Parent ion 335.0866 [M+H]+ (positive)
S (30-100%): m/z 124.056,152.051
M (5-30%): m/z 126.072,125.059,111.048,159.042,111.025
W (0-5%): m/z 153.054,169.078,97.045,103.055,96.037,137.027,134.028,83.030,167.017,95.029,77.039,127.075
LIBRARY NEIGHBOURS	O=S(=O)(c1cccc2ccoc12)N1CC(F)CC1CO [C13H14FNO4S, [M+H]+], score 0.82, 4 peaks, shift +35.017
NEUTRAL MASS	334.0787
FORMULA	C16H15FN2O3S
FRAGMENTS	169.078 C8H10FN2O+; 152.051 C8H7FNO+; 126.072 C7H9FN+; 124.056 C7H7FN+; 103.055 C8H7+; 97.045 C6H6F+; 96.037 C6H5F+
RDBE	10
GROUPS	sulfone, urea, benzene ring, aryl fluoride
SMILES	CN(C(=O)NC1CS(=O)(=O)c2ccccc21)c1ccc(F)cc1
INSTRUMENT	Bruker timsTOF Pro 2
COLLISION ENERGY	40 eV
CCS	172.3
